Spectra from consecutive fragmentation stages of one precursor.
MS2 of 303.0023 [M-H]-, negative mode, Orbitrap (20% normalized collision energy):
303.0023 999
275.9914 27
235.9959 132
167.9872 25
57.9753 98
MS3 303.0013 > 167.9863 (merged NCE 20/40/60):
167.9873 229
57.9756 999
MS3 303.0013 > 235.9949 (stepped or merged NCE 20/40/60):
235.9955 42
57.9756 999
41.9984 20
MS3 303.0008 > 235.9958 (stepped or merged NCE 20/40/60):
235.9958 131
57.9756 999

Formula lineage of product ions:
C12H7N4O2S2- -(C7H5NS)-> C5H2N3O2S-
C12H7N4O2S2- -(C3HNO)-> C9H6N3OS2-
C12H7N4O2S2- -(C3HNO)-> C9H6N3OS2-
1. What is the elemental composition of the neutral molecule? C12H8N4O2S2
2. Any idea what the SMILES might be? N#CC1C(=O)Nc2[nH]c(=S)[nH]c(=O)c2C1c1cccs1
